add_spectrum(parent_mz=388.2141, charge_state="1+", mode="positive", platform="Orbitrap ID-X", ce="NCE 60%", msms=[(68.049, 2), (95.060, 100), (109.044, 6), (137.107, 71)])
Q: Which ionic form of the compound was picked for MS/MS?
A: [M+H]+
Q: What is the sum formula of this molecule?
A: C20H26FN5O2
Q: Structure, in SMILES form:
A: C1(=O)N(CC(=O)NCc2cn(CCC)nc2C)CCN1Cc1ccc(F)cc1
Q: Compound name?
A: 2-{3-[(4-FLUOROPHENYL)METHYL]-2-OXOIMIDAZOLIDIN-1-YL}-N-[(3-METHYL-1-PROPYL-1H-PYRAZOL-4-YL)METHYL]ACETAMIDE
